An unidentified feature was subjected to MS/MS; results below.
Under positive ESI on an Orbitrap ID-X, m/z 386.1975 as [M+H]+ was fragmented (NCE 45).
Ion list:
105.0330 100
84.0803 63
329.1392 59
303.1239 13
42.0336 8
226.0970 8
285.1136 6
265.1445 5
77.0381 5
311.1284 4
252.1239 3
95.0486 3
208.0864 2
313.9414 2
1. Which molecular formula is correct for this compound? C23H23N5O
2. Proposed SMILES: Cc1ccc2nc(N3CCN(C)CC3)c(-c3noc(-c4ccccc4)n3)cc2c1
